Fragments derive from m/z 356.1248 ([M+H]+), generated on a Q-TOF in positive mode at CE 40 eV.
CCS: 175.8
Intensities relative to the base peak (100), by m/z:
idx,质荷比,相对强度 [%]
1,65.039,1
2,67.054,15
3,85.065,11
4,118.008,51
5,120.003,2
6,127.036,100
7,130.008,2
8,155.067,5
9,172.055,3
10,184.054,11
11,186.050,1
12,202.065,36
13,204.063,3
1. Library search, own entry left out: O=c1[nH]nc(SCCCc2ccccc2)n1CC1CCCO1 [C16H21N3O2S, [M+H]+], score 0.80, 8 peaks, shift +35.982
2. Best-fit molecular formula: C16H19F2N3O2S
3. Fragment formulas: 127.036 C7H5F2+, 118.008 C2H4N3OS+, 67.054 C5H7+
4. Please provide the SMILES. CCC(Sc1n[nH]c(=O)n1CC1CCCO1)c1ccc(F)cc1F
